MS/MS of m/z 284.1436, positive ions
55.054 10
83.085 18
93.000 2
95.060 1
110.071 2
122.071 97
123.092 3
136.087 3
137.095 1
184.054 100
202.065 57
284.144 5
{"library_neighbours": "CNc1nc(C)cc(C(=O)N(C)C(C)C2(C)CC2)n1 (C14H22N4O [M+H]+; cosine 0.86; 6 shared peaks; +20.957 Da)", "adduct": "[M+H]+", "neutral_mass": "283.1354", "formula": "C13H21N3O2S", "groups": "sulfone", "smiles": "O=S(=O)(CCn1cc(C2CC2)nn1)C1CCCCC1", "instrument": "Orbitrap ID-X", "collision_energy": "NCE 30%"}
